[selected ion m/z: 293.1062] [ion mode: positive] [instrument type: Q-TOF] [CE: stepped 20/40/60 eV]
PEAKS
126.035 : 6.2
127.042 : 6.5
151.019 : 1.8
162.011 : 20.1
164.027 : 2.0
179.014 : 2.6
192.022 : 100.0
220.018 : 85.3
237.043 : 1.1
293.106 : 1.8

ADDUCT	[M+H]+
NEUTRAL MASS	292.0979
CANDIDATE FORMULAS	C7H19Cl2FN6O (+2.7 ppm), C15H17ClN2O2 (+3.7 ppm), C13H13FN4O3 (+6.0 ppm), C13H21FO2S2 (+7.6 ppm), C12H21ClN2O2S (-7.9 ppm); 41 CHNOPSFCl formulas within 10 ppm
FORMULA	C15H17ClN2O2
GROUPS	amide; benzene ring; pyridine; aryl chloride
NAME	N-tert-butyl-2-[(5-chloroquinolin-8-yl)oxy]acetamide
SMILES	c1cc(OCC(=O)NC(C)(C)C)c2ncccc2c1Cl
